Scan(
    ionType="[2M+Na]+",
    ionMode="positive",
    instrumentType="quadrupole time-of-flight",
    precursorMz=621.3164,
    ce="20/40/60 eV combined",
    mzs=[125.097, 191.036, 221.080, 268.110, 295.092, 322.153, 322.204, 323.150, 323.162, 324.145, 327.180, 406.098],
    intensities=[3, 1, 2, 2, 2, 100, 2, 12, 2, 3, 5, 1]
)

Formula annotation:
C17H21N3O2
SMILES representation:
CC(=O)NC1CCCN(c2nc3ccccc3cc2CO)C1
